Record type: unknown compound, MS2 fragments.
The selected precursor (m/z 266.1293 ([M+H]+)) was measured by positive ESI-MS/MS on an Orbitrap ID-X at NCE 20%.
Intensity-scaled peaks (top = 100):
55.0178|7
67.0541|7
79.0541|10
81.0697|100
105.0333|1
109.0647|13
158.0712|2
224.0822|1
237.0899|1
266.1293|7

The [M+H]+ assignment implies a neutral mass of 266.1293 - 1.0073 = 265.1220 Da.
Considering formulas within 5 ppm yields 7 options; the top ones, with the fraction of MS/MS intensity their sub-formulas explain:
C16H15N3O +1.9 ppm, 100%
C13H16FN3O2 -2.4 ppm, 99%
C14H20NO2P -4.3 ppm, 97%
C8H19N5O3S +4.4 ppm, 99%
C15H20ClNO -5.0 ppm, 97%
Selected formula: C16H15N3O (error +1.9 ppm, RDBE 11).
Peak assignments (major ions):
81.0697 C6H9+, loss of C10H7N3O
79.0541 C6H7+, loss of C10H9N3O
67.0541 C5H7+, loss of C11H9N3O
These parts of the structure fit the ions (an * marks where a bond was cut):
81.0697 *C1CC1C1CC1
79.0541 *C1CC1C1CC1
67.0541 *CC(*)C1CC1
Hence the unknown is c1cc(-c2noc(C3CC3C3CC3)n2)c2cc[nH]c2c1, corresponding to C16H15N3O.
